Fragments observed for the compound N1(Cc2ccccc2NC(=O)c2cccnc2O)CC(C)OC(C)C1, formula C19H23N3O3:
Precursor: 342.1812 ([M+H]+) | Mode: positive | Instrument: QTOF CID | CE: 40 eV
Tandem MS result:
strong (>30%): 108.045 [C6H6NO+] 132.045 [C8H6NO+]
medium (5-30%): 106.066 [C7H8N+] 122.024 [C6H4NO2+] 227.082 [C13H11N2O2+]
weak (<5%): 80.050 [C5H6N+]
CCS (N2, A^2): 182.1
